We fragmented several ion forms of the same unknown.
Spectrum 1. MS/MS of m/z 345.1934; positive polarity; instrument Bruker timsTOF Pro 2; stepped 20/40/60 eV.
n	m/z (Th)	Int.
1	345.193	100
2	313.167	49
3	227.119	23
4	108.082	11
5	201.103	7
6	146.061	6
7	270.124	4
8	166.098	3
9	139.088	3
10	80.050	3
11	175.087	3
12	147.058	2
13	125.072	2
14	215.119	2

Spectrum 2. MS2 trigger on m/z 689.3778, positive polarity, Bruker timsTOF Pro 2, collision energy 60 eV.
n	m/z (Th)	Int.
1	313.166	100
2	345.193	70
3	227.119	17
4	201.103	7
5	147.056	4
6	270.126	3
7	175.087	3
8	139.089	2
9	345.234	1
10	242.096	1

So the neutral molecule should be 344.1861 from 345.1934 as [M+H]+, 344.1853 from 689.3778 as [2M+H]+.
- Elemental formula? C18H24N4O3
- Give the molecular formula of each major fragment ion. from the [M+H]+ precursor, 313.167 C17H21N4O2+; 227.119 C14H15N2O+; 201.103 C12H13N2O+; 146.061 C9H8NO+; 108.082 C7H10N+
- Suggested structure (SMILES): COCCN1C(=O)NC2CN(CCOc3ccccc3C#N)CCC21
